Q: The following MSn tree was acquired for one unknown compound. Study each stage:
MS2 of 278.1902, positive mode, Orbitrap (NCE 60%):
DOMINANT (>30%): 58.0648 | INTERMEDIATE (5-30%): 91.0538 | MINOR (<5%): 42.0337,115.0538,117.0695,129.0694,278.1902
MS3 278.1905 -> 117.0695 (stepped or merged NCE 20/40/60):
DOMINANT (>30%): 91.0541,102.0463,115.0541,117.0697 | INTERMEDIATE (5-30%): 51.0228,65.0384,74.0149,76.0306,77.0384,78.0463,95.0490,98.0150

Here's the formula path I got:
C20H24N+ -(C11H15N)-> C9H9+
adduct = [M]+
formula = C20H24N+
smiles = C[N+]1(C)CCC(=C(c2ccccc2)c2ccccc2)CC1
name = Diphemanil
